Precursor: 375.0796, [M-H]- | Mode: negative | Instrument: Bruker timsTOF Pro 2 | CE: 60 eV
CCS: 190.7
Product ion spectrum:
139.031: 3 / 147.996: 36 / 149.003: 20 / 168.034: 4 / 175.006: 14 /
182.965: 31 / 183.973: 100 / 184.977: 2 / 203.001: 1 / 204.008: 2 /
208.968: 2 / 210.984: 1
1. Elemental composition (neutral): C18H18Cl2N4O
2. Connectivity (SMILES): c1cc(Cl)cc2c(Cl)c(C(=O)N(C)C3CCCc4c3cnn4C)[nH]c12
